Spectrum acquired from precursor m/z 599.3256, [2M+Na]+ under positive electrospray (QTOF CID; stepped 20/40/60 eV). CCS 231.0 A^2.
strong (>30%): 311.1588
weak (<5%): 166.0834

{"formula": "C13H24N2O5", "fragments": "311.1588 C13H24N2NaO5+", "smiles": "COCC(COC)NC(=O)N1CC(C)CC(C(=O)O)C1"}
